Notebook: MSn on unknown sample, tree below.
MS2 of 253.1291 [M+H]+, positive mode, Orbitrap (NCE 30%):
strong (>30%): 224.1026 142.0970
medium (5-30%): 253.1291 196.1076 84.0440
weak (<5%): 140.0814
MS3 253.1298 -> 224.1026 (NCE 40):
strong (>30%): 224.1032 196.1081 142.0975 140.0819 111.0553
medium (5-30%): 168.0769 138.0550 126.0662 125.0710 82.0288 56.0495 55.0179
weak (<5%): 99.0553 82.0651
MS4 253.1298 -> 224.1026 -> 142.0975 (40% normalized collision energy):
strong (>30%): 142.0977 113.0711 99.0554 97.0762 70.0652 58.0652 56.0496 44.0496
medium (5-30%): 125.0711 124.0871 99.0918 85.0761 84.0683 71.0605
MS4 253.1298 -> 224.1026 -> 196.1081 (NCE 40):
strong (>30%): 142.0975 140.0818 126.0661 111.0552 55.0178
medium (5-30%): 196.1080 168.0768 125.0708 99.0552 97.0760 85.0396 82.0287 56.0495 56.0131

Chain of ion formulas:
C11H17N4O3+ -(CH3N)-> C10H14N3O3+ -(C4H2O2)-> C6H12N3O+
C11H17N4O3+ -(CH3N)-> C10H14N3O3+ -(CO)-> C9H14N3O2+
{"formula": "C11H16N4O3", "smiles": "O=C1CC(C(=O)N2CCN3C(=O)NCC3C2)CN1"}
